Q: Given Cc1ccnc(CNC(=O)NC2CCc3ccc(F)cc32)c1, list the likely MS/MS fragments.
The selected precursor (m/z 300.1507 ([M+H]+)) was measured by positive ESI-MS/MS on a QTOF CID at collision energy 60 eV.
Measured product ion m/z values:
77.039: 27 | 79.055: 23 | 106.066: 100 | 109.046: 20 | 115.055: 32 | 123.092: 5 | 124.076: 3 | 133.046: 16 | 135.061: 28
